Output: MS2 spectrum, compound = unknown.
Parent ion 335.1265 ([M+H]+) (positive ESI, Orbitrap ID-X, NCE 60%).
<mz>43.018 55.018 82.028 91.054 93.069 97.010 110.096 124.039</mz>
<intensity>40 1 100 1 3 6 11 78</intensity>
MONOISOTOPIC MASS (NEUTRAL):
334.1197
Composition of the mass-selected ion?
C16H20ClN4O2+
Fragment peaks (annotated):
124.039 C6H6NO2+; 110.096 C7H12N+; 82.028 C4H4NO+
Fragment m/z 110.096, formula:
C7H12N+
Neutral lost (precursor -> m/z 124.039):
C10H14ClN3
What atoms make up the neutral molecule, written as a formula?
C16H19ClN4O2
Index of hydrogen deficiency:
9
Which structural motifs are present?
amide; piperidine; pyrrolidine; pyrazole; aryl chloride
SMILES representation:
Cc1noc(C)c1C(=O)N1C2CCC1CC(n1cc(Cl)cn1)C2
